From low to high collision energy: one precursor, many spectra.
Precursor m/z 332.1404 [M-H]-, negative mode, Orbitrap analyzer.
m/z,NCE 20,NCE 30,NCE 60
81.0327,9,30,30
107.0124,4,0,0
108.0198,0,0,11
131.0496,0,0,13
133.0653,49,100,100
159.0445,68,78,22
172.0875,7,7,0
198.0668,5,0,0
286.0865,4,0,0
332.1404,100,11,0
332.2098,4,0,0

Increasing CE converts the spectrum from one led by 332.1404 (C20H18N3O2-) to one led by 133.0653 (C9H9O-).
Give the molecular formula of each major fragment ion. 159.0445 C10H7O2-; 133.0653 C9H9O-; 131.0496 C9H7O-; 108.0198 C4H2N3O-; 81.0327 C3H3N3-
Molecular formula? C20H19N3O2
Assigned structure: O=C(Nc1cnn(Cc2ccccc2)c1)C1CCOc2ccccc21
